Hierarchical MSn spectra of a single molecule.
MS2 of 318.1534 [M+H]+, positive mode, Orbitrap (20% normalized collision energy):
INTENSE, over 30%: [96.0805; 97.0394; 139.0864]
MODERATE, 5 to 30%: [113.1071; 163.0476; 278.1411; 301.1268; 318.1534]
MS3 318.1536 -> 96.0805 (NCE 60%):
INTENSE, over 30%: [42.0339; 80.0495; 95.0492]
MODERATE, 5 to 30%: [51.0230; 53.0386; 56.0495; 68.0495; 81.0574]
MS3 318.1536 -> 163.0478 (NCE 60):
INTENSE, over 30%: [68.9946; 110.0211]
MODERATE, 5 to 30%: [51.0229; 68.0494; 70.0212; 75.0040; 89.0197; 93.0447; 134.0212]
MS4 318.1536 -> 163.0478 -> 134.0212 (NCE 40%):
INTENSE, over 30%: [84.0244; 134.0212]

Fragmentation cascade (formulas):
C13H19F3N5O+ -(C7H9F3N4O)-> C6H10N+
C13H19F3N5O+ -(C7H13N3O)-> C6H6F3N2+ -(CH3N)-> C5H3F3N+
Q: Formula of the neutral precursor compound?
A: C13H18F3N5O
Q: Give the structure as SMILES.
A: Cn1nc(C(F)(F)F)cc1CNC(=O)N1CC2CCC2(N)C1
